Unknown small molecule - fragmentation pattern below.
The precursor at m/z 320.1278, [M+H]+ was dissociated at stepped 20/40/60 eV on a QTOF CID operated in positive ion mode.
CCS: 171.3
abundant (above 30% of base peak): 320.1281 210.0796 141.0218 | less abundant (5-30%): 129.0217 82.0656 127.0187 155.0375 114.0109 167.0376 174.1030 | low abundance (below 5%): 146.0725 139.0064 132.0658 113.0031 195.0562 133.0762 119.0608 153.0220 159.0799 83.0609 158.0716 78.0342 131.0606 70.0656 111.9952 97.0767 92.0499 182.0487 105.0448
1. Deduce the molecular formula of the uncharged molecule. C15H18ClN5O
2. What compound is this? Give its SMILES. C1CN(c2ccncc2Cl)CC(c2nc(C3CC3)no2)N1C
